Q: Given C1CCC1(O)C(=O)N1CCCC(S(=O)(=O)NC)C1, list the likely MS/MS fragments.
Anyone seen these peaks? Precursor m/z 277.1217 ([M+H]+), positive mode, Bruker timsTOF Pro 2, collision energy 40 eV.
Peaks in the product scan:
strong (>30%): 84.081 [C5H10N+] 164.108 [C10H14NO+]
medium (5-30%): 82.066 [C5H8N+] 94.066 [C6H8N+] 109.089 [C7H11N+] 110.061 [C6H8NO+] 122.097 [C8H12N+] 136.076 [C8H10NO+] 136.113 [C9H14N+] 150.092 [C9H12NO+] 165.115 [C10H15NO+] 179.086 [C6H15N2O2S+]
weak (<5%): 108.081 [C7H10N+] 137.084 [C8H11NO+] 148.043 [C5H10NO2S+] 259.112 [C11H19N2O3S+]
Collision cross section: 154.9
